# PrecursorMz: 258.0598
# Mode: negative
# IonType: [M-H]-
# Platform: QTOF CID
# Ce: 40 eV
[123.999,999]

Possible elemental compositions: C6H15ClFN5OS (+0.3 ppm), C14H13NO2S (+1.5 ppm), C6H18ClN5S2 (-8.3 ppm); 23 CHNOPSFCl formulas within 10 ppm
What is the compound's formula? C14H13NO2S
Formula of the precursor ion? C14H12NO2S-
Fragment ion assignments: 123.999 C6H4OS-
What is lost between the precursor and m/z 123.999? C8H8NO
Structural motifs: amide; phenol; thioether; benzene ring
Structure, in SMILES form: NC(=O)c1ccc(CSc2ccc(O)cc2)cc1
